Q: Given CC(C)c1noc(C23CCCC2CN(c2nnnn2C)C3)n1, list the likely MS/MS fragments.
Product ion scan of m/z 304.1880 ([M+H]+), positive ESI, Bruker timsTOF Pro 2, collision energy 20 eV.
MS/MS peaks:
M/Z,Int.
220.145,16
235.156,21
247.156,18
261.171,16
276.182,29
304.188,100
